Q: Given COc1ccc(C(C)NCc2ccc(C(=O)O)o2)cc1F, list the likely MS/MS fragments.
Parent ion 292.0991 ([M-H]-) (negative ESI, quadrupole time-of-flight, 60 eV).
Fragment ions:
m/z, intensité, attribution
75.024, 11, C6H3-
82.030, 5, 
89.002, 5, C6HO-
110.017, 90, C6H3FO-
111.025, 28, C6H4FO-
135.026, 23, C8H4FO-
136.021, 83, 
137.041, 50, C8H6FO-
149.028, 12, 
150.036, 6, C8H5FNO-
152.052, 100, C8H7FNO-
161.041, 4, 
164.051, 12, 
175.043, 21, 
177.035, 4, 
178.032, 4, 
190.069, 5, 
193.054, 4, 
217.055, 4, C12H8FNO2-
